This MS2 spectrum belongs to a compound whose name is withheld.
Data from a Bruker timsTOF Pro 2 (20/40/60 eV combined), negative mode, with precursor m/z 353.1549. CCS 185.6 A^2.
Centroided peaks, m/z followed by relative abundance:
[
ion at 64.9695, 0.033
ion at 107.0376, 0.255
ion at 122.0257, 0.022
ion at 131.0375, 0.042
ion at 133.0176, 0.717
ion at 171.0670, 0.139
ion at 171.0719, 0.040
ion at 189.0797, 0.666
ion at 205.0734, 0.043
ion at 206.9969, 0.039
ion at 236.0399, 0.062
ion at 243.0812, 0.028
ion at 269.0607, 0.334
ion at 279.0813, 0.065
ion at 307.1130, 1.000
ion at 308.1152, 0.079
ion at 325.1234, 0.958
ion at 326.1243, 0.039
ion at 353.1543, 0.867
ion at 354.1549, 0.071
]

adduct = [M-H]-
formula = C17H26N2O4S
groups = amide; sulfonamide; benzene ring
smiles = CCOc1ccc(S(=O)(=O)N(CC)CC)cc1NC(=O)C1CCC1
